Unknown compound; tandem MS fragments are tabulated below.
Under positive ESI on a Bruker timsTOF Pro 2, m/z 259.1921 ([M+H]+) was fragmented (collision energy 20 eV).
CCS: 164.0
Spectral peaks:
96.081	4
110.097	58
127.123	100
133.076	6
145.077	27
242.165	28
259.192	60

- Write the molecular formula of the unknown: C15H22N4
- Any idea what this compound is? 1-{1-[(1-methyl-1H-1,3-benzodiazol-2-yl)methyl]piperidin-4-yl}methanamine
- Proposed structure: Cn1c(CN2CCC(CN)CC2)nc2ccccc21
